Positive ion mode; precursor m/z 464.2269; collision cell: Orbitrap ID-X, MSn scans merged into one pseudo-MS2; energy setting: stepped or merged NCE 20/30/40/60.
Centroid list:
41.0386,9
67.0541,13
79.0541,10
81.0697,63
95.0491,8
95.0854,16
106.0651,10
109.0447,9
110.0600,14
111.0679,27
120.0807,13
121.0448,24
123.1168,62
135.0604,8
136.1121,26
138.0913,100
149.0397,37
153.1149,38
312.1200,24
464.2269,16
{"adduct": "[M]+", "formula": "C28H30F2N2O2", "smiles": "CC1(C)C=C(CN2CC(=Cc3ccc(F)cc3)C(=O)C(=Cc3ccc(F)cc3)C2)C(C)(C)N1O"}
